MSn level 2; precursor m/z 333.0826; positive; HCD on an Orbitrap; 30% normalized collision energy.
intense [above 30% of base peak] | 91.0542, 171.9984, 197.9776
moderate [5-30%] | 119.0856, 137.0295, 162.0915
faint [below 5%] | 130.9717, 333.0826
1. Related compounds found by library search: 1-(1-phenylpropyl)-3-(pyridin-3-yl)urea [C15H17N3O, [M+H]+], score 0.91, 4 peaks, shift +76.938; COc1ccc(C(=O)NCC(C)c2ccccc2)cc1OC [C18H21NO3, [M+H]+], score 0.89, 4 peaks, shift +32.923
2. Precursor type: [M+H]+
3. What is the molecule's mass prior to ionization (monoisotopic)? 332.0750
4. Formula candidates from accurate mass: C17H17ClN2OS (+0.9 ppm), C9H13ClN8O4 (+1.5 ppm), C16H19Cl2FO2 (+2.1 ppm), C11H18F2O7S (+3.6 ppm); 44 CHNOPSFCl formulas within 5 ppm
5. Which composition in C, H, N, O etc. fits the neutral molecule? C17H17ClN2OS
6. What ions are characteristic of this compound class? 91.0542 = benzyl/tropylium
7. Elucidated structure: CC(CNC(=O)c1cc2sc(Cl)cc2n1C)c1ccccc1
